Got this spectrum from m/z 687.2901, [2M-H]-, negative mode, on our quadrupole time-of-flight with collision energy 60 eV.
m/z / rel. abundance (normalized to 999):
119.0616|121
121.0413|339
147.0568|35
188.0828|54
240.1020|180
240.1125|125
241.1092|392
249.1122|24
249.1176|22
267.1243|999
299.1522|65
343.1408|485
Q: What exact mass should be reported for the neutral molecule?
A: 344.1485
Q: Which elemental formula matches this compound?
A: C17H20N4O4
Q: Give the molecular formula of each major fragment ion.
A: 343.1408 C17H19N4O4-; 299.1522 C16H19N4O2-; 241.1092 C13H13N4O-; 240.1125 C14H14N3O-; 188.0828 C10H10N3O-; 147.0568 C8H7N2O-; 121.0413 C6H5N2O-; 119.0616 C7H7N2-
Q: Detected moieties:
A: carboxylic acid, amide, methoxy, pyridine, pyrazole
Q: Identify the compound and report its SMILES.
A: COCCn1cc2c(n1)C(NC(=O)c1cncc(C(=O)O)c1)CCC2
